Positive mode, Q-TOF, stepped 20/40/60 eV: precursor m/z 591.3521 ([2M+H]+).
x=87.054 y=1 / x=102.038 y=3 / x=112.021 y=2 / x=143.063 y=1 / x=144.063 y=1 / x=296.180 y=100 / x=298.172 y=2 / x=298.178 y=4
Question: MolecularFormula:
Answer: C15H25N3OS
Question: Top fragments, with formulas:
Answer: 296.180 C15H26N3OS+
Question: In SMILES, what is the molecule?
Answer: Cc1ncc(CN(C)C(=O)NC2CCCCCCC2)s1
Question: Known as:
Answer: 1-cyclooctyl-3-methyl-3-[(2-methyl-1,3-thiazol-5-yl)methyl]urea
